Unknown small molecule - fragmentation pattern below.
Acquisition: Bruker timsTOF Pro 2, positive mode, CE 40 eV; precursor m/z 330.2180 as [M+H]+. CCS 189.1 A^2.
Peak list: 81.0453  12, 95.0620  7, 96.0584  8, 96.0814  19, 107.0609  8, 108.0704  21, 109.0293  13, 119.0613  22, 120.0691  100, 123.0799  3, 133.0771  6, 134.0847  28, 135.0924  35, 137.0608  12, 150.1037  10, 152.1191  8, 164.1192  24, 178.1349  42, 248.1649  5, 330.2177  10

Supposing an [M+H]+ ion, M works out to 330.2180 - 1.0073 = 329.2107 Da.
Considering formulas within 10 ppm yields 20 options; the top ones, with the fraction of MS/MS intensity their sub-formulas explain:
C12H27N9S -0.9 ppm, 88%
C19H27N3O2 +1.2 ppm, 94%
C16H28FN3O3 -2.3 ppm, 91%
C12H24FN9O +5.9 ppm, 94%
Fragment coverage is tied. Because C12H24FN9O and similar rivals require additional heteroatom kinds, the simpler C19H27N3O2 is chosen (+1.2 ppm; RDBE 8).
Consistent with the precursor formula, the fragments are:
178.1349 C10H16N3+, loss of C9H12O2
164.1192 C9H14N3+, loss of C10H14O2
135.0924 C8H11N2+, loss of C11H17NO2
134.0847 C8H10N2+, loss of C11H18NO2
120.0691 C7H8N2+, loss of C12H20NO2
119.0613 C7H7N2+, loss of C12H21NO2
109.0293 C6H5O2+, loss of C13H23N3
108.0704 C6H8N2+, loss of C13H20NO2
96.0814 C6H10N+, loss of C13H18N2O2
It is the C19H27N3O2 compound drawn as CCCOc1ccc(OCCN2CCCC(c3ccn[nH]3)C2)cc1.
